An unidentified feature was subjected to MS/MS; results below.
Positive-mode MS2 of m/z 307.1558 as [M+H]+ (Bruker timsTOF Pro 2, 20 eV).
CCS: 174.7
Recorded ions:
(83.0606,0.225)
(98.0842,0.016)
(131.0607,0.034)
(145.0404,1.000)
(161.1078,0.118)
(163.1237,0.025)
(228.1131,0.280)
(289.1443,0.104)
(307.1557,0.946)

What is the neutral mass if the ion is [M+H]+? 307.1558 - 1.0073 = 306.1485 Da.
Note: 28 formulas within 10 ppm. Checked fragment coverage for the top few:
C10H20ClFN8 +0.6 ppm, 86%
C18H18N4O +1.5 ppm, 100%
C15H19FN4O2 -2.2 ppm, 94%
C16H23N2O2P -3.9 ppm, 79%
C15H22N4OS -9.5 ppm, 94%
The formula C18H18N4O best accounts for the observed fragments, at +1.5 ppm and RDBE 12.
Peak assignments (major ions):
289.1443 C18H17N4+, loss of water (H2O)
161.1078 C10H13N2+, loss of C8H6N2O
145.0404 C8H5N2O+, loss of C10H14N2
131.0607 C8H7N2+, loss of C10H12N2O
Here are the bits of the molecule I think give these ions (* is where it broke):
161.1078 *Nc1ccccc1N1CCCC1
145.0404 *C(=O)c1ccc2[nH]cnc2c1
Taken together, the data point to O=C(Nc1ccccc1N1CCCC1)c1ccc2[nH]cnc2c1 (C18H18N4O).
